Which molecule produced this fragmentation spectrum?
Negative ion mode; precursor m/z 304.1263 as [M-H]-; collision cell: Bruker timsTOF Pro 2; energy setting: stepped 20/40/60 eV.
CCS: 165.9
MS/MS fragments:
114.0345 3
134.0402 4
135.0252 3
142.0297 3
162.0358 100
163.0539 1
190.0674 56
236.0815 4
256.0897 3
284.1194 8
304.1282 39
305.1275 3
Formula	C16H17F2N3O
Smiles	O=C(NCCc1cn[nH]c1)C1(c2c(F)cccc2F)CCC1
